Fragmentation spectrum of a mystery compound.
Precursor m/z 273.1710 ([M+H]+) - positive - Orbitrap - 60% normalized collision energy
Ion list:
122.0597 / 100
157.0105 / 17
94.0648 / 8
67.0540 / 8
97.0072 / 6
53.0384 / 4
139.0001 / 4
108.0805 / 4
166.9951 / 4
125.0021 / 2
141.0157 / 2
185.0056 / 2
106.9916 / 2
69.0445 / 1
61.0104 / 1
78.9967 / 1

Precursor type [M+H]+; M(neutral) = 273.1710 - 1.0073 = 272.1637 Da.
The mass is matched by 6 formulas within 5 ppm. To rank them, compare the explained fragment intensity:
C15H20N4O 0.0 ppm, 79%
C12H21FN4O2 -4.2 ppm, 75%
C15H28S2 +1.8 ppm, 8%
C14H24O5 +5.0 ppm, 7%
We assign C15H20N4O, which fits the MS/MS peaks best (0.0 ppm; RDBE = 8).
Main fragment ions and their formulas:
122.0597 C7H8NO+, loss of C8H13N3
108.0805 C7H10N+, loss of C8H11N3O
94.0648 C6H8N+, loss of C9H13N3O
67.0540 C5H7+, loss of C10H14N4O
53.0384 C4H5+, loss of C11H16N4O
Spectrum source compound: c1(C(=O)N2CCC(n3ccnc3)CC2)ccc(C)n1C, C15H20N4O.
